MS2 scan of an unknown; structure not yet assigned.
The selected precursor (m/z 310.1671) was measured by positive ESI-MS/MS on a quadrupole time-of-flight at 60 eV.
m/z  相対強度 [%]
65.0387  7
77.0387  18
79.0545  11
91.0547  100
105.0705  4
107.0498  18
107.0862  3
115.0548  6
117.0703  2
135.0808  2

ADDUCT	[M+H]+
NEUTRAL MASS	309.1590
PRECURSOR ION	C17H20N5O+
FRAGMENTS	115.0548 C9H7+, 107.0498 C7H7O+, 105.0705 C8H9+, 91.0547 C7H7+, 79.0545 C6H7+, 77.0387 C6H5+, 65.0387 C5H5+
DIAGNOSTIC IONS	91.0547 = benzyl/tropylium, 77.0387 = phenyl
FORMULA	C17H19N5O
SMILES	CCOc1ccccc1CNc1ncnc2c1ncn2C1CC1
NAME	9-cyclopropyl-N-[(2-ethoxyphenyl)methyl]-9H-purin-6-amine
